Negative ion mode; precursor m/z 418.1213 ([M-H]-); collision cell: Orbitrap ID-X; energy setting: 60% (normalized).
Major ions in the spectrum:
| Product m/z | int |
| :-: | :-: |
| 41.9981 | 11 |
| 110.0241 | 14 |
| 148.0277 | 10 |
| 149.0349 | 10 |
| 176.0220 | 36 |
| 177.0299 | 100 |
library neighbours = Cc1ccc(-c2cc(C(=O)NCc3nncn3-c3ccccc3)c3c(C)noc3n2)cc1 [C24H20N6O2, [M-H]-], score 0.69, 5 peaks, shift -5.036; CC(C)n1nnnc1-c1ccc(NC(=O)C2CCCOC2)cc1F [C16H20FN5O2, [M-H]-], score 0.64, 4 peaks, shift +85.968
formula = C20H19F2N3O5
rdbe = 12
class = Organoheterocyclic compounds > Pyridines and derivatives > Pyridinecarboxylic acids and derivatives
smiles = CC1CCOC2Cn3cc(C(=O)NCc4ccc(F)cc4F)c(=O)c(O)c3C(=O)N12
name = Dolutegravir
